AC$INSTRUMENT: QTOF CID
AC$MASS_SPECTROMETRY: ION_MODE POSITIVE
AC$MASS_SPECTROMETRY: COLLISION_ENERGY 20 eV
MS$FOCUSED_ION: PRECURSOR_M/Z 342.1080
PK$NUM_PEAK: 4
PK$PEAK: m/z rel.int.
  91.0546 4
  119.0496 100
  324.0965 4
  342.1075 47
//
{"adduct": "[M+H]+", "candidate_formulas": "C12H21ClF5NS (+1.1 ppm), C7H19ClF3N7OS (-1.5 ppm), C12H24ClN3O2S2 (+2.6 ppm), C18H16FN3OS (+2.7 ppm), C10H12FN9O4 (+3.2 ppm); 76 CHNOPSFCl formulas within 10 ppm", "formula": "C18H16FN3OS", "rdbe": "12", "smiles": "c1(Sc2ccc(F)cc2NC(=O)c2ccccc2C)nccn1C"}
